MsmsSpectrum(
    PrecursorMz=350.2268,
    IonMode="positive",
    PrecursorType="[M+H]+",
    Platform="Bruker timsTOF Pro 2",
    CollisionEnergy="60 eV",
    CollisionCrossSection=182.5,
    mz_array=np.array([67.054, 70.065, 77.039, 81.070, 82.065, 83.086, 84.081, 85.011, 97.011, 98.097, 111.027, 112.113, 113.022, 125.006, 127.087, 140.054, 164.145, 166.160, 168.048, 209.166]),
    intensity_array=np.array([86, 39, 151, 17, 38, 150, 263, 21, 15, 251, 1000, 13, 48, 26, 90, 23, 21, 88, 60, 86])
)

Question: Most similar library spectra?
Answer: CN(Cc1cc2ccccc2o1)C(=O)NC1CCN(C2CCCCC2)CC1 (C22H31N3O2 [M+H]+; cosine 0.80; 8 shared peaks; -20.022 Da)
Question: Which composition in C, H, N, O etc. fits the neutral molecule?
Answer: C19H31N3OS
Question: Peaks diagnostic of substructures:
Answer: 84.081 = tetrahydropyridinium (piperidine type)
Question: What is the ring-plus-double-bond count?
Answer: 6
Question: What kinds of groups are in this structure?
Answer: tertiary amine; urea; piperidine; thiophene
Question: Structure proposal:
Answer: CN(CCc1cccs1)C(=O)NC1CCN(CC2CCCC2)CC1
Question: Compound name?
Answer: 1-[1-(cyclopentylmethyl)piperidin-4-yl]-3-methyl-3-[2-(thiophen-2-yl)ethyl]urea
